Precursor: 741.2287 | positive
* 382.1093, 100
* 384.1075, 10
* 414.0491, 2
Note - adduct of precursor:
[2M+Na]+
Which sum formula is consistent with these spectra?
C19H21NO4S
Interpreted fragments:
382.1093 C19H21NNaO4S+
MS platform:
Bruker timsTOF Pro 2
Which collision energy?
40 eV
CCS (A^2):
250.9
